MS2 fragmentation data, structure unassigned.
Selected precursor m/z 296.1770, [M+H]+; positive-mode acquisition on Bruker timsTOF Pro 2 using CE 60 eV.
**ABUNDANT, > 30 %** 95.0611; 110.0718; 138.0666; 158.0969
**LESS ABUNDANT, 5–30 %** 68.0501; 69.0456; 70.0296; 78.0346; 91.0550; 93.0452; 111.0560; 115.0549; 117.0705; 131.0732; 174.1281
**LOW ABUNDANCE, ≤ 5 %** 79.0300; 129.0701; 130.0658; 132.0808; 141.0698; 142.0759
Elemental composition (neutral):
C18H21N3O
2D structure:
Cc1nccc(C(=O)NC2CCc3ccc(C(C)C)cc32)n1
